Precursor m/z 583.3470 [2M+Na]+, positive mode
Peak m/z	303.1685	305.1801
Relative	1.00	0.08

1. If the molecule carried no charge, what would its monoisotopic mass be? 280.1787
2. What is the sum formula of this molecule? C15H24N2O3
3. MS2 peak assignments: 303.1685 C15H24N2NaO3+
4. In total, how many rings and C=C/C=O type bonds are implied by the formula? 5
5. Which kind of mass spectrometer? Bruker timsTOF Pro 2
6. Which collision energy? 60 eV
7. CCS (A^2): 240.4
